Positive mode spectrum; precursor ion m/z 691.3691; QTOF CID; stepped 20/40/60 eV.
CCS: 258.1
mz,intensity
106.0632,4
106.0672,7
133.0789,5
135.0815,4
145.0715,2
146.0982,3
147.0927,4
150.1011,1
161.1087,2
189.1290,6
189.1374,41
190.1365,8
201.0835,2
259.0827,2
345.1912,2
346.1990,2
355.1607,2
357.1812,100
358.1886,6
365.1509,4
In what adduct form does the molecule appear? [2M+Na]+. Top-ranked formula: C19H22N6. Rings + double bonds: 12. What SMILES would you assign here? CC1CN(C)c2ccccc2N(Cc2nnnn2-c2ccccc2)C1. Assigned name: 1,3-dimethyl-5-[(1-phenyl-1H-1,2,3,4-tetrazol-5-yl)methyl]-2,3,4,5-tetrahydro-1H-1,5-benzodiazepine.
